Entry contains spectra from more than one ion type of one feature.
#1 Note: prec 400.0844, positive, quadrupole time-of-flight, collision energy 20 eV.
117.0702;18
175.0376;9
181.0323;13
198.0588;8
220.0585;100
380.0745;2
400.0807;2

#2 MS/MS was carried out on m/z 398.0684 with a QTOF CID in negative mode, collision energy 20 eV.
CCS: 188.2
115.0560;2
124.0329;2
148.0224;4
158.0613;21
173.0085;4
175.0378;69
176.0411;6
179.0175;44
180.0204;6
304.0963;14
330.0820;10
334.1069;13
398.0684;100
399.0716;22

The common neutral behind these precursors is 399.0771 from 400.0844 as [M+H]+, 399.0757 from 398.0684 as [M-H]-.
Best-fit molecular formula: C18H16F3NO4S. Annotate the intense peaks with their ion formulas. from the [M+H]+ precursor, 220.0585 C9H9F3NO2+, 198.0588 C9H12NO2S+, 181.0323 C9H9O2S+, 175.0376 C8H6F3O+, 117.0702 C9H9+. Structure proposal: O=C(Cc1ccc(OC(F)F)c(F)c1)NC1CS(=O)(=O)Cc2ccccc21.
